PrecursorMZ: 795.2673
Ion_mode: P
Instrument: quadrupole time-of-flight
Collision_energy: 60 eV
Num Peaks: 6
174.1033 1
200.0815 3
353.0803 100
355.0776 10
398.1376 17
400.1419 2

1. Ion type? [2M+H]+
2. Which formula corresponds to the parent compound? C20H20ClN5O2
3. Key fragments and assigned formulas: 398.1376 C20H21ClN5O2+, 353.0803 C18H14ClN4O2+
4. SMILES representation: CCc1c(C(=O)Nc2ccc(Cl)c(C(=O)N(C)C)c2)cnn1-c1ccccn1
